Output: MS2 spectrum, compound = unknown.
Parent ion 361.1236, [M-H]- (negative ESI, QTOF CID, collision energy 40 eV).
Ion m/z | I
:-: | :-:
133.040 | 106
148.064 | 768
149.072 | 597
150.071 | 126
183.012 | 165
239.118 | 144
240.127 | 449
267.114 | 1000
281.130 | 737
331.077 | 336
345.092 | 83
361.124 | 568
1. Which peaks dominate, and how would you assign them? 345.092 C17H17N2O4S-, 331.077 C16H15N2O4S-, 149.072 C8H9N2O-, 148.064 C8H8N2O-, 133.040 C7H5N2O-
2. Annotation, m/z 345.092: C17H17N2O4S-
3. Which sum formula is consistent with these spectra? C18H22N2O4S
4. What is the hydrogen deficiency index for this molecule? 9
5. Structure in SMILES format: COc1ccc(C(C)C)cc1S(=O)(=O)Nc1ccc(NC(C)=O)cc1
